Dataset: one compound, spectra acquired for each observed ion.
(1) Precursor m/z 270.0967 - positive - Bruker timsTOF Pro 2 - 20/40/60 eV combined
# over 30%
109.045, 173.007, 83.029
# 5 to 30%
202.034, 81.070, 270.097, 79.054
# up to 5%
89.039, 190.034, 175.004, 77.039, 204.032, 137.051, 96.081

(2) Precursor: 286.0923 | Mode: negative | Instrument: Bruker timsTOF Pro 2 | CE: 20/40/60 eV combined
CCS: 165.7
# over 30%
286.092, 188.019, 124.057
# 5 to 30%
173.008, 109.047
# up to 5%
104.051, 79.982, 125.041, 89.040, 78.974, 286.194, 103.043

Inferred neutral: 287.1000 from 270.0967 as [M+H-H2O]+, 287.0996 from 286.0923 as [M-H]-
formula: C13H18FNO3S
fragments: from the [M+H-H2O]+ precursor, 202.034 C8H9FNO2S+, 173.007 C7H6FO2S+, 109.045 C7H6F+, 81.070 C6H9+, 79.054 C6H7+
smiles: Fc1cc(C)cc(S(=O)(=O)NCC2CCCC2O)c1
name: 3-fluoro-N-[(2-hydroxycyclopentyl)methyl]-5-methylbenzene-1-sulfonamide
